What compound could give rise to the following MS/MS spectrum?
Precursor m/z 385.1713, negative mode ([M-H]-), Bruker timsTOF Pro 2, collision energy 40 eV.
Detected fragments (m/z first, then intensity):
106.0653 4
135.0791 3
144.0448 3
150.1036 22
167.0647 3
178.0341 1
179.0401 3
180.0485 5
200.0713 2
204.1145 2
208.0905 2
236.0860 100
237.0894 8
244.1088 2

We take [M-H]-, so the intact neutral weighs 385.1713 + 1.0073 = 386.1786 Da.
10 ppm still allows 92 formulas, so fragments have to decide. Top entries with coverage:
C17H27FN4O3S -0.6 ppm, 100%
C18H31N2O3PS -1.9 ppm, 100%
C20H26N4O2S +2.4 ppm, 100%
Parsimony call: C20H26N4O2S (+2.4 ppm, RDBE 10) beats C17H27FN4O3S, which covers the fragments equally but needs more heteroatom kinds.
Fragment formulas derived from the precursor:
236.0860 C11H14N3OS-, loss of C9H11NO
180.0485 C9H10NOS-, loss of C11H15N3O
150.1036 C8H12N3-, loss of C12H13NO2S
106.0653 C7H8N-, loss of C13H17N3O2S
Answer: N-(2-methyl-4,5,6,7-tetrahydro-2H-indazol-3-yl)-2-({[(4-methylphenyl)carbamoyl]methyl}sulfanyl)propanamide; C20H26N4O2S; Cc1ccc(NC(=O)CSC(C)C(=O)Nc2c3c(nn2C)CCCC3)cc1
